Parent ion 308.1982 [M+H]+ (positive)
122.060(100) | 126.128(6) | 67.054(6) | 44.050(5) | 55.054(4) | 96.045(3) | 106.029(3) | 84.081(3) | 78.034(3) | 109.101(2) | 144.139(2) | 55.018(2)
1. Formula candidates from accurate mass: C13H26FN3O4 (+0.6 ppm), C14H30NO4P (-1.0 ppm), C14H22FN7 (-3.7 ppm), C16H25N3O3 (+4.3 ppm), C16H25F4N (-4.5 ppm); 7 CHNOPSFCl formulas within 5 ppm
2. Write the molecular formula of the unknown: C16H25N3O3
3. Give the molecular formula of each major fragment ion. 126.128 C8H16N+, 122.060 C7H8NO+, 67.054 C5H7+
4. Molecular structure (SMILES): O=C(NCc1ccc(OC)cn1)N1CCC(O)CC(C)(C)C1
5. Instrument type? Orbitrap ID-X
6. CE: NCE 60
